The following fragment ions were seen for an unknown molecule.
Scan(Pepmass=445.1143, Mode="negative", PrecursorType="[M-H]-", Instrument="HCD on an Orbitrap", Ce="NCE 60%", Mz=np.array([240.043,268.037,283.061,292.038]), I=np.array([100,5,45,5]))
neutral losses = C6H10O5 (an anhydrohexose) to 283.061
formula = C22H22O10
class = Anthracenes
name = Rheochrysin
smiles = COc1cc(OC2OC(CO)C(O)C(O)C2O)c2c(c1)C(=O)c1cc(C)cc(O)c1C2=O
main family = Polygonaceae
